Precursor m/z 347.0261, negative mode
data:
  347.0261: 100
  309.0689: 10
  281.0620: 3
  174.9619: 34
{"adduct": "[M-H]-", "candidate_formulas": "C16H13ClN2O3S (-0.5 ppm), C23H9O2P (-1.8 ppm), C11H16ClF2O6P (-2.1 ppm), C10H8N10OS2 (+2.8 ppm); 67 CHNOPSFCl formulas within 5 ppm", "formula": "C16H13ClN2O3S", "fragments": "174.9619 C6H4ClO2S-", "smiles": "Cc1ccccc1-c1noc(CS(=O)(=O)c2ccc(Cl)cc2)n1", "instrument": "Orbitrap ID-X", "collision_energy": "20% (normalized)"}
